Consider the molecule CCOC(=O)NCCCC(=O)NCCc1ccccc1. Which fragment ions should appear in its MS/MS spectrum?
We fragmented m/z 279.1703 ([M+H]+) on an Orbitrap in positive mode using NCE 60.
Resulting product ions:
tall, 30-100% at m/z 105.0698 [C8H9+] 86.0600 [C4H8NO+].
medium, 5-30% at m/z 69.0334 [C4H5O+].
short, 0-5% at m/z 190.1231 [C12H16NO+] 130.0500 [C5H8NO3+] 103.0542 [C8H7+] 79.0541 [C6H7+].
